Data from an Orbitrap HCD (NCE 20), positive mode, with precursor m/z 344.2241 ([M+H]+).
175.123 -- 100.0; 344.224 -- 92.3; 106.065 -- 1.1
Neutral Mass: 343.2172
Formula: C19H26FN5
Fragments: 175.123 C11H15N2+
Groups: tertiary amine, pyridine, piperidine, pyrimidine, aryl fluoride
Smiles: CC(C)c1ncnc(N(C)C2CCCN(Cc3ccccn3)C2)c1F
